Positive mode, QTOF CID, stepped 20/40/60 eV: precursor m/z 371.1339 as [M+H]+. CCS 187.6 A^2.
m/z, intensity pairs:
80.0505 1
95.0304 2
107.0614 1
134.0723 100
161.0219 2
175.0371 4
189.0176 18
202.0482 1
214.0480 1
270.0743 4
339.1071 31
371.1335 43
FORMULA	C16H17F3N4O3
GROUPS	amide, methoxy, benzene ring, trifluoromethyl
SMILES	COCc1nc2n(n1)CC(NC(=O)c1ccc(OC(F)(F)F)cc1)CC2
